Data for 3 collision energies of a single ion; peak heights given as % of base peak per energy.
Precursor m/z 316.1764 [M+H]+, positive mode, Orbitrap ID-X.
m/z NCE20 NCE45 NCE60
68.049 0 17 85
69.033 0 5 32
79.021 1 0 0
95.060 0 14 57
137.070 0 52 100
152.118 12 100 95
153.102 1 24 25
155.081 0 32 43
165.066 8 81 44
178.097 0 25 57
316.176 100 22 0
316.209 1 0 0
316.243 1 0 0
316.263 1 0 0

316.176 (C16H22N5O2+) is most intense at low collision energy but is overtaken by 137.070 (C7H9N2O+) at high collision energy.
FRAGMENTS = 178.097 C9H12N3O+; 165.066 C8H9N2O2+; 152.118 C8H14N3+; 137.070 C7H9N2O+; 95.060 C5H7N2+; 69.033 C4H5O+; 68.049 C4H6N+
FORMULA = C16H21N5O2
SMILES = Cc1cnn(CC2CN(C(=O)Cn3cnc(C)c(C)c3=O)C2)c1
